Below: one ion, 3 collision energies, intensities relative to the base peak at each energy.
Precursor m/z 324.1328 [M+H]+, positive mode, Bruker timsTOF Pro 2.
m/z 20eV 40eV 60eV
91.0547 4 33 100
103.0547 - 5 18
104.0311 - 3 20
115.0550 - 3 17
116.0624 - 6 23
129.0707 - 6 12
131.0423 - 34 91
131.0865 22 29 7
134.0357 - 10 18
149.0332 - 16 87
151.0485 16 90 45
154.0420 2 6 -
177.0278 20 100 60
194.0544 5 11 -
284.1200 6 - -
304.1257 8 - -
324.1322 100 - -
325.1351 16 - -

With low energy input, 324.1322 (C16H17F3N3O+) is the prominent product ion; with high energy input, 91.0547 (C7H7+) is.
Question: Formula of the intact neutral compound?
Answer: C16H16F3N3O
Question: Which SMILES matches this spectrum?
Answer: Cn1ncc(C(F)(F)F)c1C(=O)NCC1(c2ccccc2)CC1
